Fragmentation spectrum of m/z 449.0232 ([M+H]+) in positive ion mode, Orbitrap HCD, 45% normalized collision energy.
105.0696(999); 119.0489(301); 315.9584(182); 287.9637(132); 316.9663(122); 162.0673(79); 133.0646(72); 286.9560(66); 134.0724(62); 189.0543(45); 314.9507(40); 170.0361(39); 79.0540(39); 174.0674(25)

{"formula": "C20H17IO4", "rdbe": "12", "smiles": "c1(=O)oc2c(I)c(OCC(=O)c3ccc(C)cc3)ccc2c(C)c1C"}
